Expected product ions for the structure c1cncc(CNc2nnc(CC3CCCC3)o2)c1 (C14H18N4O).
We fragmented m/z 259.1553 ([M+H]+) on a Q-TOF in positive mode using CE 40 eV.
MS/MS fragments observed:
strong (>30%): 135.056 [C7H7N2O+] 93.057 [C6H7N+] 92.050 [C6H6N+]
medium (5-30%): 149.082 [C7H9N4+] 108.069 [C6H8N2+] 107.061 [C6H7N2+] 80.049 [C5H6N+] 79.041 [C5H5N+]
weak (<5%): 150.067 [C7H8N3O+] 132.055 [C7H6N3+] 125.108 [C7H13N2+] 67.055 [C5H7+] 65.038
CCS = 171.8
